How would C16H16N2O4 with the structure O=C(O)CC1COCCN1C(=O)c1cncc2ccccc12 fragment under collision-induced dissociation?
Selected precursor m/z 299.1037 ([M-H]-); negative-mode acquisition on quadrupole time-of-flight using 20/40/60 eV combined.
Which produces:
mz,abundance,annotation
128.0206,10,
128.0489,18,
158.0481,7,C6H8NO4-
251.0475,10,C14H7N2O3-
255.1149,100,C15H15N2O2-
299.1044,4,C16H15N2O4-
CCS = 188.2
